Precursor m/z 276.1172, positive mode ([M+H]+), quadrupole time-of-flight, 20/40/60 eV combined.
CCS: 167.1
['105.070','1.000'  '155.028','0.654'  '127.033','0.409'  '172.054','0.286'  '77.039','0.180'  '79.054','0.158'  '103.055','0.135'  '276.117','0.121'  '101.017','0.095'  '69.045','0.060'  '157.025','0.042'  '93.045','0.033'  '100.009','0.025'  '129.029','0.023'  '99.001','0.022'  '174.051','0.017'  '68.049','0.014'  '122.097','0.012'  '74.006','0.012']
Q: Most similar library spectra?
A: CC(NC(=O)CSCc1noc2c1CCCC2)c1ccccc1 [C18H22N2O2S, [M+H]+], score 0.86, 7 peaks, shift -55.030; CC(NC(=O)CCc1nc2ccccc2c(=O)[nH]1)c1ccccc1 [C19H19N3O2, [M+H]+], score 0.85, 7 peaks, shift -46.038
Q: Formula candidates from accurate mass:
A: C14H17N3OS (+2.5 ppm), C19H14FN (-4.0 ppm), C8H17ClF3N5 (-9.2 ppm); 26 CHNOPSFCl formulas within 10 ppm
Q: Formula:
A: C14H17N3OS
Q: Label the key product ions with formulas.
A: 172.054 C6H10N3OS+, 155.028 C6H7N2OS+, 127.033 C5H7N2S+, 105.070 C8H9+, 103.055 C8H7+, 101.017 C3H5N2S+, 79.054 C6H7+, 77.039 C6H5+
Q: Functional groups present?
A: amide, thioether, benzene ring, imidazole
Q: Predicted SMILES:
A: CC(Sc1ncc[nH]1)C(=O)NC(C)c1ccccc1
